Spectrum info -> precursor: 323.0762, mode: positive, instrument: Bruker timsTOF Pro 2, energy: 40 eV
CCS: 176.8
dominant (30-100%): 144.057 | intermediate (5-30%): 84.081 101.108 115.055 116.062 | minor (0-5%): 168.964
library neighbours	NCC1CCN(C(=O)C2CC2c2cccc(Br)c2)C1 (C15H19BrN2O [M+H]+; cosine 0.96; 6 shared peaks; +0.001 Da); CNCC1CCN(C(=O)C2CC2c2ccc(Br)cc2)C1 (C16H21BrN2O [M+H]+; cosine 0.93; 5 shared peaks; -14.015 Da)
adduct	[M+H]+
neutral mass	322.0681
formula	C15H19BrN2O
smiles	NCC1CCN(C(=O)C2CC2c2ccc(Br)cc2)C1
